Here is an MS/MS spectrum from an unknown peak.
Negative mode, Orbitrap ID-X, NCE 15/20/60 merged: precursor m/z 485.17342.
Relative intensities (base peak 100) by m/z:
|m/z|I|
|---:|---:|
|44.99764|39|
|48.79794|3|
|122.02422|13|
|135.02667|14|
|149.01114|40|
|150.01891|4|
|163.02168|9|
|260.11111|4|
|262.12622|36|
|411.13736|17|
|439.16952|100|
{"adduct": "[M+HCOO]-", "formula": "C24H28N2O4S", "smiles": "C1Cc2sc(C(=O)N3CCC(C)CC3)cc2CC1C(=O)Nc1ccc2c(c1)OCCO2"}
